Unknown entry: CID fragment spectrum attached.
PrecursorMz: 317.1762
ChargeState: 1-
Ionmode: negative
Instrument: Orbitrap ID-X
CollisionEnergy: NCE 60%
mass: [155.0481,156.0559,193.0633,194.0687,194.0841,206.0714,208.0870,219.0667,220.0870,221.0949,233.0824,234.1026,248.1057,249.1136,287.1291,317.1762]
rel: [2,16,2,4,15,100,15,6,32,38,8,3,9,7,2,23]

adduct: [M-H]-
neutral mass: 318.1844
precursor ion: C20H21N4-
fragments: 221.0949 C14H11N3-; 220.0870 C14H10N3-; 206.0714 C13H8N3-
formula: C20H22N4
rdbe: 12
groups: aniline nitrogen, nitrile, benzene ring, pyridine, imidazole
smiles: CCCc1cc(NC2CCCC2)n2c(nc3ccccc32)c1C#N
